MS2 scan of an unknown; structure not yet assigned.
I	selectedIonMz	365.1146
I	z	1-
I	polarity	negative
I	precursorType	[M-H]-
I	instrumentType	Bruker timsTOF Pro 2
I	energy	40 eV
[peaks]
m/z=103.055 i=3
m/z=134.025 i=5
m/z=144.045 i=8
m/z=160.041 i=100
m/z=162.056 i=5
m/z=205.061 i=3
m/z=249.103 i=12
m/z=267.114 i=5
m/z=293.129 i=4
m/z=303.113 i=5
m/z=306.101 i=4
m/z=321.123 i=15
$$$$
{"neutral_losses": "CO2 (carbon dioxide) to 321.123", "formula": "C20H18N2O5", "smiles": "c1ccc2c(c1C(=O)O)CN(C(=O)c1cccc3c1OC(C)C(=O)N3)CC2"}
